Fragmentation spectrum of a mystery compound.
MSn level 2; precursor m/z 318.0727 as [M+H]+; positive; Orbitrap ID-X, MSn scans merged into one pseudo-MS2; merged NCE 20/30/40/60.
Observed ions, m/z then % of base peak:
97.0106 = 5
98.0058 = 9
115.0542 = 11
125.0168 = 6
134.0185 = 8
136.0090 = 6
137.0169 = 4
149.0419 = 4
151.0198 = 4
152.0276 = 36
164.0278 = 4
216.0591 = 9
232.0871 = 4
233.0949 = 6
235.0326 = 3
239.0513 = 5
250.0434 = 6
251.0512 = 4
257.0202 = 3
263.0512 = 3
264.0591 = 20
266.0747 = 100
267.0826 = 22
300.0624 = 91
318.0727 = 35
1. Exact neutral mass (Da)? 317.0657
2. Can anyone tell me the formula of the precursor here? C15H16N3OS2+
3. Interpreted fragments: 300.0624 C15H14N3S2+, 216.0591 C11H10N3S+, 152.0276 C6H6N3S+
4. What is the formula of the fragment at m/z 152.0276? C6H6N3S+
5. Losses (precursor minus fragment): H2O (water) to 300.0624
6. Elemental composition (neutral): C15H15N3OS2
7. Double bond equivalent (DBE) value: 10
8. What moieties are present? alcohol; pyridine; thiophene; thiazole
9. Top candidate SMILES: OC(CNc1nc2cnccc2s1)(c1cccs1)C1CC1
